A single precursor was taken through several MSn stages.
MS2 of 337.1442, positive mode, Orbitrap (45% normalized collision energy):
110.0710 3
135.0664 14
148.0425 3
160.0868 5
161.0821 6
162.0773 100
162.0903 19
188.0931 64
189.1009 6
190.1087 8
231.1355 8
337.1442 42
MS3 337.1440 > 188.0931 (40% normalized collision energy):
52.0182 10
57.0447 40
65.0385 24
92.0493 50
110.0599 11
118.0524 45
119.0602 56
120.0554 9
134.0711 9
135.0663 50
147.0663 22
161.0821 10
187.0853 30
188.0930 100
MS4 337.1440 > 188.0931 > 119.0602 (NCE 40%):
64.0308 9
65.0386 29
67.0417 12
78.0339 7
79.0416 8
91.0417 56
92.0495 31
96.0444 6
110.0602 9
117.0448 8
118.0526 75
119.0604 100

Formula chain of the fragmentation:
C14H21N6O2S+ -(C5H11NO2S)-> C9H10N5+
Fragmented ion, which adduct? [M+H]+. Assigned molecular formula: C14H20N6O2S. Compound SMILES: Cc1nnc2ccc(N3CC(CN(C)S(=O)(=O)C4CC4)C3)nn12. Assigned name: N-methyl-N-[(1-{3-methyl-[1,2,4]triazolo[4,3-b]pyridazin-6-yl}azetidin-3-yl)methyl]cyclopropanesulfonamide.
